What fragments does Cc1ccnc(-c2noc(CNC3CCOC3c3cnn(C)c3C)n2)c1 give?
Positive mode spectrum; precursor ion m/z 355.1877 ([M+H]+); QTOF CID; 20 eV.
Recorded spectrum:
mz 325.1772 abund 100 = C17H21N6O+
mz 164.1192 abund 27 = C9H14N3+
mz 259.1192 abund 25 = C13H15N4O2+
mz 337.1770 abund 15 = C18H21N6O+
mz 162.0669 abund 14 = C8H8N3O+
mz 165.1025 abund 13 = C9H13N2O+
mz 194.1295 abund 10 = C10H16N3O+
mz 162.1027 abund 10 = C9H12N3+
mz 152.1184 abund 9 = C8H14N3+
mz 136.0871 abund 8 = C7H10N3+
mz 191.0938 abund 8 = C9H11N4O+
mz 176.1174 abund 8 = C10H14N3+
mz 150.1031 abund 6 = C8H12N3+
mz 163.1095 abund 6
mz 355.1892 abund 5 = C18H23N6O2+
mz 174.1038 abund 5 = C10H12N3+
Ion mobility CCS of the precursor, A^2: 176.3
